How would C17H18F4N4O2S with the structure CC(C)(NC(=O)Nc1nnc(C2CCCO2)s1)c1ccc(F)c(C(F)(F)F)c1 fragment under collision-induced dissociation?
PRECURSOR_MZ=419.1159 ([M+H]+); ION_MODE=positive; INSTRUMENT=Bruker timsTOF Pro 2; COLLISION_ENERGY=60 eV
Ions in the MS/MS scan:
177.0330 (100) | 172.0549 (25) | 102.0128 (23) | 205.0642 (10)
154.0443 (9) | 71.0500 (8) | 127.0361 (6)
Collision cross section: 191.5
